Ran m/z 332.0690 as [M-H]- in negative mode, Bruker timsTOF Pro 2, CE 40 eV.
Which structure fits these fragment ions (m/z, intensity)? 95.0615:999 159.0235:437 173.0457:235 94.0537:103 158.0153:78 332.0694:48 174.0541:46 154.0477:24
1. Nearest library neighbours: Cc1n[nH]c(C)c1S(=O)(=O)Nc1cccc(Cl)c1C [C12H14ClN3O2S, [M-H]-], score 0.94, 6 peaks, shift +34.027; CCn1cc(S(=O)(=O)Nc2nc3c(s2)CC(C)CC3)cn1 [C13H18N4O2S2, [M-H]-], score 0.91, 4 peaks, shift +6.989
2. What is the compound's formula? C13H14F3N3O2S
3. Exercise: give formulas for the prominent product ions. 174.0541 C8H7F3N-; 159.0235 C5H7N2O2S-; 95.0615 C5H7N2-; 94.0537 C5H6N2-
4. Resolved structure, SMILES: Cc1ccc(C(F)(F)F)cc1NS(=O)(=O)c1c(C)n[nH]c1C
